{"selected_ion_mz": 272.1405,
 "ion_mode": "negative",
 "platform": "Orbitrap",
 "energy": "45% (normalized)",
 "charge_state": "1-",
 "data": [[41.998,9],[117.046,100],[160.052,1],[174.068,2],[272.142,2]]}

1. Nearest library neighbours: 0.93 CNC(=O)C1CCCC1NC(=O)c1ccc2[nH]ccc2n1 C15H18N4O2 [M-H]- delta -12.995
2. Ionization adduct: [M-H]-
3. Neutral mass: 273.1477
4. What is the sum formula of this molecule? C15H19N3O2
5. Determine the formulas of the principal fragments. 117.046 C7H5N2-, 41.998 CNO-
6. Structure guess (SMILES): O=C(NCC(O)C1CCCC1)c1cc2cccnc2[nH]1
